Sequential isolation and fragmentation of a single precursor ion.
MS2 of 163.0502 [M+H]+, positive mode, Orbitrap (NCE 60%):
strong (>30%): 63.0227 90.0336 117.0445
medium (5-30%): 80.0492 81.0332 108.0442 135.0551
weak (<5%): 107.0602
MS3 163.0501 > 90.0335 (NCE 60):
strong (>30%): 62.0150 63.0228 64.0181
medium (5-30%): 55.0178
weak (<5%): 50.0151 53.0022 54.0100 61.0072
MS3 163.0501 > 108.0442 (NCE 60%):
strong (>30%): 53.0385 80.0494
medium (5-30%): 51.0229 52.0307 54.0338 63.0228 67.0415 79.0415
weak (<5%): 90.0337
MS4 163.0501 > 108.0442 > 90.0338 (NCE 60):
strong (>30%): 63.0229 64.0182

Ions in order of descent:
C8H7N2O2+ -(C2HNO)-> C6H6NO+ -(H2O)-> C6H4N+
formula	C8H6N2O2
smiles	O=C(O)c1cc2cccn2cn1
